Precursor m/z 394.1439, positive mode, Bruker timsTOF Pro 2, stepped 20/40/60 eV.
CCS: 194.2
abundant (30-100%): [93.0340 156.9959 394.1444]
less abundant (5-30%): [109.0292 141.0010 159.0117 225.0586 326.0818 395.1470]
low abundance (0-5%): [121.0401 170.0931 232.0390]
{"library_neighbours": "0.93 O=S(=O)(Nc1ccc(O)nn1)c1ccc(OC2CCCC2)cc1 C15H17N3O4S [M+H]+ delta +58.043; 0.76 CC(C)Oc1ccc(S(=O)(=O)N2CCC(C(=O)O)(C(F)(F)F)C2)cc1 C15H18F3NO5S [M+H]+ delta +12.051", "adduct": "[M+H]+", "candidate_formulas": "C18H23N3O5S (+2.0 ppm), C10H27N5O7S2 (+3.6 ppm), C19H16FN7O2 (+4.3 ppm), C20H21F2NO5 (-5.5 ppm), C12H23ClF3N5O4 (-6.2 ppm); 129 CHNOPSFCl formulas within 10 ppm", "formula": "C18H23N3O5S", "smiles": "Cc1nnc(C2CN(S(=O)(=O)c3ccc(OC4CCCC4)cc3)CCO2)o1"}
